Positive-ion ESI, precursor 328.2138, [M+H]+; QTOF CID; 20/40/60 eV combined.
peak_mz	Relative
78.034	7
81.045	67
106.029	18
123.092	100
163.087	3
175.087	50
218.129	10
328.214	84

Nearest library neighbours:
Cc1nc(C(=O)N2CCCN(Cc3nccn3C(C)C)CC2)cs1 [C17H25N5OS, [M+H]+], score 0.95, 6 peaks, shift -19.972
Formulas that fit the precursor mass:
C18H25N5O (+1.9 ppm), C17H30ClN3O (-3.7 ppm), C13H25F4N5 (+5.9 ppm), C11H30N5O4P (+9.1 ppm); 17 CHNOPSFCl formulas within 10 ppm
Formula:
C18H25N5O
Annotate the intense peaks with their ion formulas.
218.129 C12H16N3O+; 175.087 C10H11N2O+; 163.087 C9H11N2O+; 123.092 C7H11N2+; 106.029 C6H4NO+; 81.045 C4H5N2+; 78.034 C5H4N+
Putative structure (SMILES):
CC(C)n1ccnc1CN1CCCN(C(=O)c2ccncc2)CC1
